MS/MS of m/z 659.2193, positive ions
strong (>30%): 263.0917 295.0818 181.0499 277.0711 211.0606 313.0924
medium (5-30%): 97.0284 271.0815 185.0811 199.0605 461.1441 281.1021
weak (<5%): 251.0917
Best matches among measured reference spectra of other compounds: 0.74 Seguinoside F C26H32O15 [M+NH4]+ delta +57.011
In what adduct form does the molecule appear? [M+H]+
Best-fit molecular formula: C29H38O17
Annotate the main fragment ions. 295.0818 C14H15O7+, 263.0917 C14H15O5+, 181.0499 C9H9O4+
Structure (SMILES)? COc1cc(C(=O)OCC2(O)COC(OCC3OC(Oc4c(OC)cc(CO)cc4OC)C(O)C(O)C3O)C2O)cc(OC)c1O
Instrument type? Orbitrap ID-X
Which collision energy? NCE 15
